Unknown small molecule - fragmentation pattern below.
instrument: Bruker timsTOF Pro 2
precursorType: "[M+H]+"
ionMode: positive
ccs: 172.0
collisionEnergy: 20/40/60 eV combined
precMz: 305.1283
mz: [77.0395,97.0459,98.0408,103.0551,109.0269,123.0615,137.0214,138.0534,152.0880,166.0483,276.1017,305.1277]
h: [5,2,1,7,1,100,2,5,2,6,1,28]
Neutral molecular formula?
C14H16F4N2O
Identify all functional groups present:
amide, secondary amine, benzene ring, pyrrolidine, trifluoromethyl, aryl fluoride
2D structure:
Cc1cc(CNC(=O)C2CNCC2C(F)(F)F)ccc1F
